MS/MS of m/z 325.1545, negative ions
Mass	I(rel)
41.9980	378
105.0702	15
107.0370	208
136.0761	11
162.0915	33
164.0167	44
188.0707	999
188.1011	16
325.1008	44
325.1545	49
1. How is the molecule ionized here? [M-H]-
2. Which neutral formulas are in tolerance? C13H23N6O2P (-0.7 ppm), C19H22N2O3 (-3.9 ppm), C11H24ClFN6O2 (-4.8 ppm); 22 CHNOPSFCl formulas within 5 ppm
3. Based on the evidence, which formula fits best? C19H22N2O3
4. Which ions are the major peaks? 188.0707 C11H10NO2-; 107.0370 C6H5NO-; 41.9980 CNO-
5. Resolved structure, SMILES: CCOc1ccc(NC(=O)NCC2(O)Cc3ccccc3C2)cc1
6. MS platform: Orbitrap ID-X
7. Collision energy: stepped or merged NCE 15/20/60
